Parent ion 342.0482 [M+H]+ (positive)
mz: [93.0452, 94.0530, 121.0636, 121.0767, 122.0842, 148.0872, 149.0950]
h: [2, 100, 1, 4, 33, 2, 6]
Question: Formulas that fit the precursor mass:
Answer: C14H13ClFN3O2S (+2.4 ppm), C10H13ClFN3O7 (-4.9 ppm), C14H8ClN7O2 (-5.5 ppm), C19H7N3O4 (-8.0 ppm); 106 CHNOPSFCl formulas within 10 ppm
Question: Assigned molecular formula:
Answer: C14H13ClFN3O2S
Question: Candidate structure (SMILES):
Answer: Fc1cccc(Cl)c1S(=O)(=O)Nc1cnc2c(n1)CCCC2
Question: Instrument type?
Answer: Bruker timsTOF Pro 2
Question: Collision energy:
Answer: 60 eV
Question: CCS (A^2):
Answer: 175.9
